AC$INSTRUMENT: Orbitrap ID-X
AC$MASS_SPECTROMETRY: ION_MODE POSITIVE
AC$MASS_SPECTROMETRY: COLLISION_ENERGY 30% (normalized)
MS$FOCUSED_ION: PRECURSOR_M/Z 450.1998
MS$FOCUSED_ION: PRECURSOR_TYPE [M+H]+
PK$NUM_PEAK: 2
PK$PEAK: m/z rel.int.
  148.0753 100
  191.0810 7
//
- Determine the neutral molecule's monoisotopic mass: 449.1926
- Formulas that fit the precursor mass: C23H26F3N3O3 (-0.2 ppm), C20H30ClF6NO (+1.1 ppm), C17H27F3N7O2P (+2.1 ppm), C20H33ClFN3O3S (+2.2 ppm); 86 CHNOPSFCl formulas within 5 ppm
- Candidate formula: C23H26F3N3O3
- Identify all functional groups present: urea; benzene ring; pyridine; trifluoromethyl
- Which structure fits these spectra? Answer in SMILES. C1COCCC1C(NC(=O)NCc1cc2c([nH]c1=O)CCC2)c1cccc(C(F)(F)F)c1
